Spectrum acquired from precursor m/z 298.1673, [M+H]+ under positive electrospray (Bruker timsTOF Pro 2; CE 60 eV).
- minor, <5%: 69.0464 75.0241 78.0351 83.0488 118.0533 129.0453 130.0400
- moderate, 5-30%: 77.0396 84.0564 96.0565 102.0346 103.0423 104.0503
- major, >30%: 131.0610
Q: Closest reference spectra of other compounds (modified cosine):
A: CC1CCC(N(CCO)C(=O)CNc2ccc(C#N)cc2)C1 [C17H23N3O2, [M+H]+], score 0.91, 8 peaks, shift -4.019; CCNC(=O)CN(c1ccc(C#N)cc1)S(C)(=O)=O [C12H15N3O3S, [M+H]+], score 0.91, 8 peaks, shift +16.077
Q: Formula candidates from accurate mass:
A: C15H24ClN3O (-2.6 ppm), C16H19N5O (+3.6 ppm), C12H25ClFN3O2 (-6.4 ppm), C13H25F2NO2S (+8.8 ppm); 19 CHNOPSFCl formulas within 10 ppm
Q: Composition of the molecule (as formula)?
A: C16H19N5O
Q: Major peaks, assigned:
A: 131.0610 C8H7N2+; 104.0503 C7H6N+; 102.0346 C7H4N+
Q: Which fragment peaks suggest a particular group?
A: 77.0396 = phenyl
Q: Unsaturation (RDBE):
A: 10
Q: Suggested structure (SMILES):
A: n1(C(C)(C)C)cc(NC(=O)CNc2ccc(C#N)cc2)cn1
Q: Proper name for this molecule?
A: N-(1-tert-butyl-1H-pyrazol-4-yl)-2-[(4-cyanophenyl)amino]acetamide
